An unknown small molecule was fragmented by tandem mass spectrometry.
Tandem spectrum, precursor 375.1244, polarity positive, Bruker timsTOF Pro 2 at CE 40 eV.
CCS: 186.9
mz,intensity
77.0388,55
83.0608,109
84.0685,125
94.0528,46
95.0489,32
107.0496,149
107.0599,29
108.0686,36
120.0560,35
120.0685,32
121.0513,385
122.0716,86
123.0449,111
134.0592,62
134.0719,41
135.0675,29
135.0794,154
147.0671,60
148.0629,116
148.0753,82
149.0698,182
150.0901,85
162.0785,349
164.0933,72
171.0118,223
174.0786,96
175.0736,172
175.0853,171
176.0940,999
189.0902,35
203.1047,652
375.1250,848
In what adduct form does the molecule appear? [M+H]+
Molecule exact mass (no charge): 374.1161
Proposed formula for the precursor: C16H19N6O3S+
What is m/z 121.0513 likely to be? C5H5N4+
Elemental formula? C16H18N6O3S
What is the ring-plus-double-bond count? 11
Does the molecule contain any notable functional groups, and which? methoxy, aniline nitrogen, sulfonamide, benzene ring, piperazine
Give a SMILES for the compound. S(=O)(=O)(c1ccc(OC)cc1)N1CCN(c2ccc3nncn3n2)CC1
